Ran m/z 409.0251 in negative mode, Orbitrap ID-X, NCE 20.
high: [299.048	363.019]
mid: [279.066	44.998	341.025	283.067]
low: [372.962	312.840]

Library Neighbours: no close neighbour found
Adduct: [M+HCOO]-
Formula: C12H20Cl4N2O2
Precursor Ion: C13H21Cl4N2O4-
Fragments: 363.019 C12H19Cl4N2O2-, 299.048 C11H18Cl3N2O-, 279.066 C11H17Cl2N2O2-
Neutral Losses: CH2O2 (formic acid from the adduct) to 363.019
Smiles: O=C(NCCCCCCCCNC(=O)C(Cl)Cl)C(Cl)Cl
